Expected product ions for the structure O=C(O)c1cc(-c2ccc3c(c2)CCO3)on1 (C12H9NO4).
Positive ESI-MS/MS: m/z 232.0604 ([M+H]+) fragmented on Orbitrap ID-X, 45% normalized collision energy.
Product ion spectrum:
strong (>30%)	103.054 [C8H7+] 130.065 [C9H8N+] 158.060 [C10H8NO+]
medium (5-30%)	55.018 117.057 [C8H7N+] 131.049 132.081 147.044 159.068 [C10H9NO+] 232.061 [C12H10NO4+]
